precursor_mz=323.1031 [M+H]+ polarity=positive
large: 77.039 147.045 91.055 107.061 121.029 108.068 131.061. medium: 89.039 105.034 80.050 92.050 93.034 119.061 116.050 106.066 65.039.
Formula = C18H14N2O4
Fragments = 147.045 C9H7O2+; 107.061 C6H7N2+; 77.039 C6H5+
Smiles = CC(=O)Nc1ccc(NC(=O)c2cc(=O)c3ccccc3o2)cc1
Instrument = Bruker timsTOF Pro 2
Collision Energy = 60 eV
Ccs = 169.6
